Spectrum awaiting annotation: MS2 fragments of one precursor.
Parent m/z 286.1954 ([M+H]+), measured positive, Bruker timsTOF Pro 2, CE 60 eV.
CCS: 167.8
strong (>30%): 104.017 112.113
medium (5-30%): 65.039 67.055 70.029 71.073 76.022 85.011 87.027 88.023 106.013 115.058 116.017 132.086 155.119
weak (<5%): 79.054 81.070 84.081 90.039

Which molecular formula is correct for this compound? C14H27N3OS. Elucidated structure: CC1CCSCCN1C(=O)NC1CCC(N(C)C)C1. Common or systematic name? N-[3-(dimethylamino)cyclopentyl]-5-methyl-1,4-thiazepane-4-carboxamide.
